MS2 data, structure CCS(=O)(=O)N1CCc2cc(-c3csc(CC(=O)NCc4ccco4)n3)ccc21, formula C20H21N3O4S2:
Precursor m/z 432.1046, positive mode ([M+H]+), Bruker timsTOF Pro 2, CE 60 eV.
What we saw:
strong (>30%): 81.0336
medium (5-30%): 172.0223 173.0299 213.0486 214.0555 241.0438
weak (<5%): 130.0658 175.0332 186.0375 187.0450 215.0420
